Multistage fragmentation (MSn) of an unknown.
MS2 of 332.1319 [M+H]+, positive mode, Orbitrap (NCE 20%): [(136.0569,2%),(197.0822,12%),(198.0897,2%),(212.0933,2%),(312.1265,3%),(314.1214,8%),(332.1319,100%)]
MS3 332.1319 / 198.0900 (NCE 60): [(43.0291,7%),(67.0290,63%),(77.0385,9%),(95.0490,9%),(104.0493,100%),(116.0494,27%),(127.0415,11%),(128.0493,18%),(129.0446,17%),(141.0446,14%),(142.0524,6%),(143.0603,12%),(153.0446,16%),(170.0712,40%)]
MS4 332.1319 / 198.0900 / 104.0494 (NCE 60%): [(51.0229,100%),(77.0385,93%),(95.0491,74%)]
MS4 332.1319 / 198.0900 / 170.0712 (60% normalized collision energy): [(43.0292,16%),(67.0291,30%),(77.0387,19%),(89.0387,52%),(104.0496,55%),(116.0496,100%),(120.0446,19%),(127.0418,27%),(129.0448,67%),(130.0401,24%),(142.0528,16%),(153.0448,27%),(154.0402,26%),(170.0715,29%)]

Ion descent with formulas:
C16H16F2N5O+, minus C5H6F2NO gives C11H10N4+, minus CH2N gives C10H8N3+
formula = C16H15F2N5O
smiles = Cn1nc(-c2ccccc2)c2c(NC(=O)C3CC3C(F)F)[nH]nc21
